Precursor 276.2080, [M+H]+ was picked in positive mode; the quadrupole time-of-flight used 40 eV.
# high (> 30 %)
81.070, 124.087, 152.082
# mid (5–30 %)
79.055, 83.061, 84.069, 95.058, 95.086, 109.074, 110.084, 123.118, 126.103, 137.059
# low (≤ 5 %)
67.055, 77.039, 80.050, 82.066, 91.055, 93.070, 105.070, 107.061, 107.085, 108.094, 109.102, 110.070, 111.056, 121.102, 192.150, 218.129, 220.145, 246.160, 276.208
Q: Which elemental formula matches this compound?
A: C16H25N3O
Q: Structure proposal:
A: CC(C)=CC1C(C(=O)Nc2c(C)nn(C)c2C)C1(C)C
